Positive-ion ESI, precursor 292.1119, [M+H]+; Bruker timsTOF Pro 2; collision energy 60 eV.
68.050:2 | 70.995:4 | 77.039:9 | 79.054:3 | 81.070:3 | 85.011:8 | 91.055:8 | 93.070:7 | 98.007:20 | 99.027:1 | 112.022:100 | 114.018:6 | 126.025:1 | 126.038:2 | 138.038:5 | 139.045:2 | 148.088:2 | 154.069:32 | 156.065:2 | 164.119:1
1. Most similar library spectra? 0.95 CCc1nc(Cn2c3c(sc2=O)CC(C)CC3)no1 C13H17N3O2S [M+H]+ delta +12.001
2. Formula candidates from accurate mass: C9H20F2NO5P (-0.3 ppm), C14H17N3O2S (+1.6 ppm), C11H21ClF3NS (+3.7 ppm), C11H15F2N3O4 (+5.4 ppm), C10H17N3O7 (-7.0 ppm); 36 CHNOPSFCl formulas within 10 ppm
3. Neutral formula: C14H17N3O2S
4. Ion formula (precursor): C14H18N3O2S+
5. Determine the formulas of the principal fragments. 154.069 C8H12NS+, 138.038 C7H8NS+, 112.022 C5H6NS+, 98.007 C4H4NS+
6. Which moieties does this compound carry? thiazole
7. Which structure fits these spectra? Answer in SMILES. CC1CCc2c(sc(=O)n2Cc2noc(C3CC3)n2)C1
